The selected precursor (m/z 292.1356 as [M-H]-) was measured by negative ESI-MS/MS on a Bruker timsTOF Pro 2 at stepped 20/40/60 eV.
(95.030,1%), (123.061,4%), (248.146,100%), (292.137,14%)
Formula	C16H20FNO3
Fragments	248.146 C15H19FNO-, 123.061 C8H8F-
Smiles	CCc1ccc(F)cc1C(=O)N1CCCCC1CC(=O)O
